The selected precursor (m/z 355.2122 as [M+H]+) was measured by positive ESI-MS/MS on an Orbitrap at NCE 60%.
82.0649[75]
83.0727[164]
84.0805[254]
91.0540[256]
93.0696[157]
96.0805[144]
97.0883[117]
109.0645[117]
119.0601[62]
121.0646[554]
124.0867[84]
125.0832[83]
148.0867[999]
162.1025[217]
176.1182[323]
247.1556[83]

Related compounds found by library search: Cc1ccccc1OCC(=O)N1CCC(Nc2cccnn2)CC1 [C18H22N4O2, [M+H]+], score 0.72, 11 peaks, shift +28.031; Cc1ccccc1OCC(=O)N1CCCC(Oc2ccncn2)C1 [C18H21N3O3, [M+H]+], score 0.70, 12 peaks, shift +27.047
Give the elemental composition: C20H26N4O2
Report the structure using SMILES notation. Cc1cnc(N(C)C2CCCN(C(=O)COc3ccccc3C)C2)nc1
Structure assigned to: 1-{3-[methyl(5-methylpyrimidin-2-yl)amino]piperidin-1-yl}-2-(2-methylphenoxy)ethan-1-one
